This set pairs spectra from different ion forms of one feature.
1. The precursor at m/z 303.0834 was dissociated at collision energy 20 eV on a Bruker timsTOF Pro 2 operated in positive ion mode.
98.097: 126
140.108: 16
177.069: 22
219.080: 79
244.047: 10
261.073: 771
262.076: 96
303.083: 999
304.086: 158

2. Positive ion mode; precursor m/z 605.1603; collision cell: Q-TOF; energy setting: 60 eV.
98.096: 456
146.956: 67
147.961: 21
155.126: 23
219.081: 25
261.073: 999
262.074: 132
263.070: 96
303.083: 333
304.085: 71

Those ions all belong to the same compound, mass 302.0761 from 303.0834 as [M+H]+; 302.0765 from 605.1603 as [2M+H]+.
{"formula": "C12H18N2O3S2", "fragments": "from the [M+H]+ precursor, 261.073 C10H17N2O2S2+, 219.080 C8H15N2O3S+, 98.097 C6H12N+", "name": "N-[(1-acetylpiperidin-4-yl)methyl]thiophene-2-sulfonamide", "smiles": "CC(=O)N1CCC(CNS(=O)(=O)c2cccs2)CC1"}
